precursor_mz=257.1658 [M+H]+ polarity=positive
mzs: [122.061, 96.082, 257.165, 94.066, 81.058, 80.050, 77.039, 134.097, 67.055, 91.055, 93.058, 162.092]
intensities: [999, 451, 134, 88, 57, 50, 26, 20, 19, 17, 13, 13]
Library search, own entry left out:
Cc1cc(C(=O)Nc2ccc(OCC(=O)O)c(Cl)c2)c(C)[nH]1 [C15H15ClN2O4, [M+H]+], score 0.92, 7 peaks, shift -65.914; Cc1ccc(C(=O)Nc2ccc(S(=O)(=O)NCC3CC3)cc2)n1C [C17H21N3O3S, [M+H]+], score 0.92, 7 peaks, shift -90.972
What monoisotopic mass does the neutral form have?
256.1576
Candidate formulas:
C8H22ClFN6 (+2.6 ppm), C15H25ClO (-3.4 ppm), C16H20N2O (+3.7 ppm), C6H18F2N8O (+5.3 ppm), C13H24N2OS (-9.4 ppm); 11 CHNOPSFCl formulas within 10 ppm
Which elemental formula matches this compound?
C16H20N2O
Assign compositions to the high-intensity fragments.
122.061 C7H8NO+; 96.082 C6H10N+; 94.066 C6H8N+; 81.058 C5H7N+; 80.050 C5H6N+
Proposed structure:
CCc1cc(NC(=O)c2ccc(C)n2C)ccc1C
Which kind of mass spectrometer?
Bruker timsTOF Pro 2
CE:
20/40/60 eV combined
